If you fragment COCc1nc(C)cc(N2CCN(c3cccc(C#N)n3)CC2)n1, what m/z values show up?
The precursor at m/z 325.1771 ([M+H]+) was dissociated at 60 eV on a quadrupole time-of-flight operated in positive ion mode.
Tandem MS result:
103.0298:100[C6H3N2+] 106.0532:25[C6H6N2+] 107.0610:33[C6H7N2+] 119.0611:21[C7H7N2+] 120.0585:15 132.0578:20[C7H6N3+] 135.0796:32 144.0565:29[C8H6N3+] 146.0720:28[C8H8N3+] 148.0874:42[C8H10N3+] 170.0723:20[C10H8N3+] 172.0876:24[C10H10N3+]
Collision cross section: 175.3
